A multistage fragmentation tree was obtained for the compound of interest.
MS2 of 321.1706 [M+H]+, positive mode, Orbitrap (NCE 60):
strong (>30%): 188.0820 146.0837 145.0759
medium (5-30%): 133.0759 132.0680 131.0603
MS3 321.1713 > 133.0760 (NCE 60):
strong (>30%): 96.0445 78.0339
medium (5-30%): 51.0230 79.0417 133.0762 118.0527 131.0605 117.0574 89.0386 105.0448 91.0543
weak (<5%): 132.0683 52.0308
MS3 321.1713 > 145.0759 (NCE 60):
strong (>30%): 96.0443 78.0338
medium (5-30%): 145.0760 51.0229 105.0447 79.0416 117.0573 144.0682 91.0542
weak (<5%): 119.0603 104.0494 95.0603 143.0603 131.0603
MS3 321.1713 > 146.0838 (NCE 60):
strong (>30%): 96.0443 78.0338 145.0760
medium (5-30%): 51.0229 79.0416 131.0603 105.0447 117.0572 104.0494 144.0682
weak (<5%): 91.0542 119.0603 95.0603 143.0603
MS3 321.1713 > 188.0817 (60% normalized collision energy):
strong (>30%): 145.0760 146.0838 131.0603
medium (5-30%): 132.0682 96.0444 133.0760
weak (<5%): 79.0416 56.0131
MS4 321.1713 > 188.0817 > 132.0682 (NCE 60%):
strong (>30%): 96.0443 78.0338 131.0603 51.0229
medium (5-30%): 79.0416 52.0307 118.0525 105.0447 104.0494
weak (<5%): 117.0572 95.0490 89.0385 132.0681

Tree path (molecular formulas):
C19H21N4O+ -(C11H12N2O)-> C8H9N2+
C19H21N4O+ -(C10H12N2O)-> C9H9N2+
C19H21N4O+ -(C10H11N2O)-> C9H10N2+
C19H21N4O+ -(C9H11N)-> C10H10N3O+ -(C2H2NO)-> C8H8N2+
Provide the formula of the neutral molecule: C19H20N4O. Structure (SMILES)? Cc1nc2ccccn2c1CNC(=O)NCC1Cc2ccccc21.
